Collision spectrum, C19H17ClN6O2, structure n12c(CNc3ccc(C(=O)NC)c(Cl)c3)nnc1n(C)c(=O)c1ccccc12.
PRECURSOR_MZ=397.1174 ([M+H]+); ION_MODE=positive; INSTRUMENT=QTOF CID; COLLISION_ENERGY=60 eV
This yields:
strong:
201.0772 [C10H9N4O+] 144.0450 [C9H6NO+] 116.0500 [C8H6N+]
medium:
213.0777 [C11H9N4O+] 197.0482 [C9H10ClN2O+] 186.0550 185.0711 184.0644 166.0053 [C8H5ClNO+] 155.0609 145.0404 [C8H5N2O+] 132.0445 [C8H6NO+] 130.0660 130.0290 [C8H4NO+] 102.0338 [C7H4N+] 89.0388
CCS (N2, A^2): 191.8
